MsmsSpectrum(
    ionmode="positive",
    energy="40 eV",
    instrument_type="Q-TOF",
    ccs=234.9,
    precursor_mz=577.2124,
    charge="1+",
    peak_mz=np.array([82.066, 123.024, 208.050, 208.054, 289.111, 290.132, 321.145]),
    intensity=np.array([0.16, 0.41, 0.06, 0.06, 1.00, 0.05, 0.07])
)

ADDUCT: [2M+H]+
FORMULA: C14H13FN4O2
PRECURSOR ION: C28H27F2N8O4+
FRAGMENTS: 208.050 C12H6N3O+; 82.066 C5H8N+
RDBE: 10
SMILES: CCC(CC#N)NC(=O)c1noc(-c2ccc(F)cc2)n1
